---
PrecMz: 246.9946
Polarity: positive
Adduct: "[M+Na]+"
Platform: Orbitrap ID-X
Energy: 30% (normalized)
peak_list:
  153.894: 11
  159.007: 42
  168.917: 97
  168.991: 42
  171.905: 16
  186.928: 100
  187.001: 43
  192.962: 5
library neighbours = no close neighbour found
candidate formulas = C9H5FN2O2S (-0.9 ppm), C9H2F6 (-3.1 ppm), C4H8F3O5P (-3.4 ppm); 10 CHNOPSFCl formulas within 5 ppm
formula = C9H5FN2O2S
smiles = O=C(O)c1csc(-c2ncccc2F)n1
